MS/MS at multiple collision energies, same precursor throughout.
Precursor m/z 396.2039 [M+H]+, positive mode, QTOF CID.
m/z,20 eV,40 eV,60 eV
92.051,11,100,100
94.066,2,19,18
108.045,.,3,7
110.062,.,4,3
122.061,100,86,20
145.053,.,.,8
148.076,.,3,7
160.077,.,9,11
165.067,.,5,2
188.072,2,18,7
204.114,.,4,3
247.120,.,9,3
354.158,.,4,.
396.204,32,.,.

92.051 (C6H6N+) becomes the base peak at high energy, while 122.061 (C7H8NO+) holds that role at low energy.
FORMULA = C21H25N5O3
SMILES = c1(C(=O)NCc2cccnc2OC)nnn(-c2ccc(OC(C)C)cc2)c1CC
NAME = 5-ethyl-N-[(2-methoxypyridin-3-yl)methyl]-1-[4-(propan-2-yloxy)phenyl]-1H-1,2,3-triazole-4-carboxamide
